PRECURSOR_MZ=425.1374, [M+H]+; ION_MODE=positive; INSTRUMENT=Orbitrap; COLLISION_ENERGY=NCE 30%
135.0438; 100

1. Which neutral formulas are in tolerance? C22H21ClN4O3 (-0.2 ppm), C13H22F5N4O4P (+0.6 ppm), C16H24F3N4O2PS (-2.0 ppm), C16H21F4N4O3P (+3.3 ppm), C16H29F4O2PS2 (+4.4 ppm); 121 CHNOPSFCl formulas within 5 ppm
2. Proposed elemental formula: C22H21ClN4O3
3. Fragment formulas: 135.0438 C8H7O2+
4. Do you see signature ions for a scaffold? 135.0438 = methylenedioxybenzyl or methoxybenzoyl
5. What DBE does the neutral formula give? 14
6. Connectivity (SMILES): COc1ccccc1C(=O)N1CCN(c2ccc(=O)n(-c3cccc(Cl)c3)n2)CC1
7. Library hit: 2-(3-CHLOROPHENYL)-6-[4-(2-METHOXYBENZOYL)PIPERAZIN-1-YL]-2,3-DIHYDROPYRIDAZIN-3-ONE
